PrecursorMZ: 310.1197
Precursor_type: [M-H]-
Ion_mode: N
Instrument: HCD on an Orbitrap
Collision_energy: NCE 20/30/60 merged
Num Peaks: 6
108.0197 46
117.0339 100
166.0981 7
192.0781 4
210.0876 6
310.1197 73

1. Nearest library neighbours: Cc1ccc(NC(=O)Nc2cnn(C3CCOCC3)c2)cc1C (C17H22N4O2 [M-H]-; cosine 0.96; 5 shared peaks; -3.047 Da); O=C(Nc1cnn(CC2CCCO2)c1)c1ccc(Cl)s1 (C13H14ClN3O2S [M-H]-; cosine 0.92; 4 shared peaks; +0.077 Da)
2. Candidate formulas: C17H17N3O3 (0.0 ppm), C14H21ClF3NO (+1.9 ppm), C9H21N5O5S (+2.0 ppm), C11H18N7O2P (+3.3 ppm), C14H18FN3O4 (-3.7 ppm); 18 CHNOPSFCl formulas within 5 ppm
3. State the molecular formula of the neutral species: C17H17N3O3
4. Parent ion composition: C17H16N3O3-
5. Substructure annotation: amide; benzene ring; furan; pyrazole
6. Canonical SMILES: O=C(Nc1cnn(C2CCOCC2)c1)c1cc2ccccc2o1
